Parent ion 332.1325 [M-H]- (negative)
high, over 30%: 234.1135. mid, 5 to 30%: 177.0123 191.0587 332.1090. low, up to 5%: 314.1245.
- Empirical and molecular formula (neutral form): C18H23NO3S
- Write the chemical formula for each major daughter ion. 234.1135 C13H16NO3-, 191.0587 C10H9NO3-
- Unsaturation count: 8
- SMILES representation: CC(C)Oc1ccc(C(=O)NCC(C)(O)Cc2ccsc2)cc1
- MS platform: Orbitrap ID-X
- Energy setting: 30% (normalized)
